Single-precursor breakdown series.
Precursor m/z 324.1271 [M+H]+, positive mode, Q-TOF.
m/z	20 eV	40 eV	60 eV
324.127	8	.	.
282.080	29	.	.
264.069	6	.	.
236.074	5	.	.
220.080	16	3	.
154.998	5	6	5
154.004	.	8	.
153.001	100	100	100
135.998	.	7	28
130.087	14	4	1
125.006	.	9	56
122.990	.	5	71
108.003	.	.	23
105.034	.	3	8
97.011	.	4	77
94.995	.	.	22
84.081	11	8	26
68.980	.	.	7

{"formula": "C16H21NO4S", "smiles": "CC(C)S(=O)c1ccc(C(=O)N2CCCCC2C(=O)O)cc1"}
